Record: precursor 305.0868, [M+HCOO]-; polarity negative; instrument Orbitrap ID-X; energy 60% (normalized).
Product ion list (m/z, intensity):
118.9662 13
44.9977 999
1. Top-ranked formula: C10H11F3N4O
2. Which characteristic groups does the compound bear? amide, trifluoromethyl
3. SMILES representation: O=C(C1CC1)N1CCn2c(nnc2C(F)(F)F)C1
